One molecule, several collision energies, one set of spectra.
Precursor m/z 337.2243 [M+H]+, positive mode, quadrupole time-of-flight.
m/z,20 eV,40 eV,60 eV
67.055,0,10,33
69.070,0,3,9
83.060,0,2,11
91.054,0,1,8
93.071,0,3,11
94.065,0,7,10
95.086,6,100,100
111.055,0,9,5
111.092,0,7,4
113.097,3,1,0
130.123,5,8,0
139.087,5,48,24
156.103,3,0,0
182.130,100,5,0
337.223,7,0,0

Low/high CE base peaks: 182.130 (C9H16N3O+) / 95.086 (C7H11+).
FRAGMENTS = 182.130 C9H16N3O+, 139.087 C7H11N2O+, 95.086 C7H11+, 94.065 C6H8N+, 93.071 C7H9+, 83.060 C4H7N2+, 67.055 C5H7+
FORMULA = C17H28N4O3
SMILES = n1c(C2CCCC2)noc1C(C)NC(=O)NC1CCCCC1CO
NAME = 3-[1-(3-cyclopentyl-1,2,4-oxadiazol-5-yl)ethyl]-1-[2-(hydroxymethyl)cyclohexyl]urea
